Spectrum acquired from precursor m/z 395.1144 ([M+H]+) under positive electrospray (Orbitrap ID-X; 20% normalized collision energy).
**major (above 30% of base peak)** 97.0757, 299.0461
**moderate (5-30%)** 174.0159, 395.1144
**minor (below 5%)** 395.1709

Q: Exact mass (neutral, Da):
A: 394.1075
Q: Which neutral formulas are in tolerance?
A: C10H13F3N10O4 (-0.5 ppm), C18H17F3N4OS (-1.0 ppm), C12H27O10PS (+2.2 ppm), C10H24FN4O7PS (-4.1 ppm); 91 CHNOPSFCl formulas within 5 ppm
Q: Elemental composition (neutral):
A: C18H17F3N4OS
Q: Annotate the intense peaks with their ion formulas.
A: 299.0461 C13H10F3N2OS+, 174.0159 C7H3F3NO+, 97.0757 C5H9N2+
Q: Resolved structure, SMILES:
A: Cc1cc(C)n(C(CNC(=O)c2ccc(C(F)(F)F)nc2)c2ccsc2)n1
